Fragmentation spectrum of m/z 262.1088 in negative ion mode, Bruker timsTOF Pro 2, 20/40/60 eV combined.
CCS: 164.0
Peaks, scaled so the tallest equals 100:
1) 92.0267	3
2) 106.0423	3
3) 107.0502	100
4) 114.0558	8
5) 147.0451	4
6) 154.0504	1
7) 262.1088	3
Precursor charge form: [M-H]-. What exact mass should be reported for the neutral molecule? 263.1158. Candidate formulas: C14H17NO4 (+1.2 ppm), C7H14F5N5 (-3.3 ppm), C12H22FNS2 (-6.4 ppm), C12H14FN5O (-8.2 ppm); 14 CHNOPSFCl formulas within 10 ppm. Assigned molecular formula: C14H17NO4. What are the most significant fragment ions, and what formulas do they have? 147.0451 C9H7O2-, 114.0558 C5H8NO2-, 107.0502 C7H7O-. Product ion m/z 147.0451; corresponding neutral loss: C5H9NO2. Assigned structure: Cc1cccc(OCC(=O)N2CCCC2C(=O)O)c1.
